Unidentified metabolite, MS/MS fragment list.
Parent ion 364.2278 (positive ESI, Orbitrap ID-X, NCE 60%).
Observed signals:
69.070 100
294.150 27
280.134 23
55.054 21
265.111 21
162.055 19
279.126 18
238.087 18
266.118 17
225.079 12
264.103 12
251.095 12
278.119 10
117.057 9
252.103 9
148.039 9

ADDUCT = [M+H]+
NEUTRAL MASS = 363.2198
PRECURSOR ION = C24H30NO2+
FRAGMENTS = 294.150 C19H20NO2+, 280.134 C18H18NO2+, 69.070 C5H9+
FORMULA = C24H29NO2
RDBE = 11
CLASS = Benzenoids > Tetralins
GROUPS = carboxylic acid; benzene ring; pyridine
SMILES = Cc1cc2c(cc1C1(c3ccc(C(=O)O)cn3)CC1)C(C)(C)CCC2(C)C
